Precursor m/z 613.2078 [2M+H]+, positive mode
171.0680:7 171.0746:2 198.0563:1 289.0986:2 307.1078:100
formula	C18H14N2O3
precursor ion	C36H29N4O6+
rdbe	13
smiles	O=C(Nc1ccccc1O)c1cccc(Oc2ccncc2)c1
instrument	Bruker timsTOF Pro 2
collision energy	60 eV
ccs	281.7
